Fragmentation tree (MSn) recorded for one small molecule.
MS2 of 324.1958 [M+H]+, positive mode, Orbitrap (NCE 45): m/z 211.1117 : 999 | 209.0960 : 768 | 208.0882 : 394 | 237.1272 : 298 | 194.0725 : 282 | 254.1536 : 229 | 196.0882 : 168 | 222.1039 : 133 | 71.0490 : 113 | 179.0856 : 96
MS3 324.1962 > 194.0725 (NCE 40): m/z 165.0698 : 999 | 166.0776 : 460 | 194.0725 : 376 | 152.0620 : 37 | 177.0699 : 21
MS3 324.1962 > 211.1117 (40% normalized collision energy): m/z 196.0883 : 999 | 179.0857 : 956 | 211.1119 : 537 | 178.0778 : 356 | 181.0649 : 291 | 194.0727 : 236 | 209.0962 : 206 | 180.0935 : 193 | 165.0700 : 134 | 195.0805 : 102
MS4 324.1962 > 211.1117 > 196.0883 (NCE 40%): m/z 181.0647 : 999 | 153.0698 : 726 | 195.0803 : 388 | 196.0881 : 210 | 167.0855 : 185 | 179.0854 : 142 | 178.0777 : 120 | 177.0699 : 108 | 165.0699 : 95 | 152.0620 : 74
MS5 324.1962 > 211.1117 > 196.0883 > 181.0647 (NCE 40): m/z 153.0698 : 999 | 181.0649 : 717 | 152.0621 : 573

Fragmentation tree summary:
C21H26NO2+ -(C7H16NO)-> C14H10O+
C21H26NO2+ -(C6H11NO)-> C15H15O+ -(CH3)-> C14H12O+ -(CH3)-> C13H9O+
- Identify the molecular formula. C21H25NO2
- Top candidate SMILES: CCCC(=O)N1CCc2c(-c3ccc(OC)cc3)cccc2C1C
- Identity: 1-[5-(4-METHOXYPHENYL)-1-METHYL-1,2,3,4-TETRAHYDROISOQUINOLIN-2-YL]BUTAN-1-ONE
